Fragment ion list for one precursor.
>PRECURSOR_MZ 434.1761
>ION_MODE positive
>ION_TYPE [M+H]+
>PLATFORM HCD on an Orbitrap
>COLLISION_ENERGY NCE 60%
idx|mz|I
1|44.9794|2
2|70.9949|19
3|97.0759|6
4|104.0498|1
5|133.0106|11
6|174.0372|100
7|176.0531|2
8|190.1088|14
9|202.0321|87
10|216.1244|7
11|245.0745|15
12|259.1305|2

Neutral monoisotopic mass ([M+H]+): 434.1761 - 1.0073 = 433.1688 Da
Against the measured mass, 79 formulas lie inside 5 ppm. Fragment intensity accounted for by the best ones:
C17H26F2N5O4P -0.5 ppm, 92%
C16H22F3N7O4 +0.7 ppm, 92%
C22H23N7OS +0.8 ppm, 100%
C19H24FN7O2S -1.8 ppm, 100%
Rather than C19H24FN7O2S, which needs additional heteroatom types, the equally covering C22H23N7OS is selected (+0.8 ppm, RDBE 15).
Taking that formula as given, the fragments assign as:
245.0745 C13H13N2OS+, loss of C9H11N5
216.1244 C11H14N5+, loss of C11H10N2OS
202.0321 C11H8NOS+, loss of C11H16N6
190.1088 C9H12N5+, loss of C13H12N2OS
174.0372 C10H8NS+, loss of C12H16N6O
97.0759 C5H9N2+, loss of C17H15N5OS
Annotated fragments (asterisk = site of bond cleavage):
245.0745 *CCNC(=O)c1sc(-c2ccccc2)nc1C
216.1244 *CCNc1cc(-n2nc(C)cc2C)ncn1
202.0321 *C(=O)c1sc(-c2ccccc2)nc1C
190.1088 *Nc1cc(-n2nc(C)cc2C)ncn1
The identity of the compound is Cc1cc(C)n(-c2cc(NCCNC(=O)c3sc(-c4ccccc4)nc3C)ncn2)n1, formula C22H23N7OS.
